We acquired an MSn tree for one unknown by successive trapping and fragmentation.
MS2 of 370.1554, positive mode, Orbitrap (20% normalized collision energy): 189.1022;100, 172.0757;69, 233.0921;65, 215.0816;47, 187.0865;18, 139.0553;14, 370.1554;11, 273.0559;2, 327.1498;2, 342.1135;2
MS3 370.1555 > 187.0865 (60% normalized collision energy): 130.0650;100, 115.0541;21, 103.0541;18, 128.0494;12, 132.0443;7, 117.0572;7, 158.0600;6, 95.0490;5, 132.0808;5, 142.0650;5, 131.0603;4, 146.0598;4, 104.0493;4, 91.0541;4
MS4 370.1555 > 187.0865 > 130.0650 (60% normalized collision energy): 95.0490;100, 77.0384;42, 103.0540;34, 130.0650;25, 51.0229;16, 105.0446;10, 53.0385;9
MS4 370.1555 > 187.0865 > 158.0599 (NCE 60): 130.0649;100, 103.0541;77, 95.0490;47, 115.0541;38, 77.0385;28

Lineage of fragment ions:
C20H21FN3O3+ -(C9H10FNO2)-> C11H11N2O+ -(C2H3NO)-> C9H8N+
C20H21FN3O3+ -(C9H10FNO2)-> C11H11N2O+ -(CH3N)-> C10H8NO+
1. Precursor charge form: [M+H]+
2. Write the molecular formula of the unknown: C20H20FN3O3
3. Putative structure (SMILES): COc1cc(F)cc(CNC(=O)N2CCC3(C2)C(=O)Nc2ccccc23)c1
